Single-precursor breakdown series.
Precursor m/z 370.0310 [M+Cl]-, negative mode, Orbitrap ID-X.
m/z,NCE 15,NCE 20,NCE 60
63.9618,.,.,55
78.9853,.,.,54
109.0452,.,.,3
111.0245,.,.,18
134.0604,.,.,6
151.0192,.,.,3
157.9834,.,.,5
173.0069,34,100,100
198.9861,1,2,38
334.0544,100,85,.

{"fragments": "334.0544 C16H13FNO4S-; 78.9853 CH3O2S-; 63.9618 O2S-", "formula": "C16H14FNO4S", "smiles": "CC(=O)c1cccc(NC(=O)CS(=O)(=O)c2ccc(F)cc2)c1"}
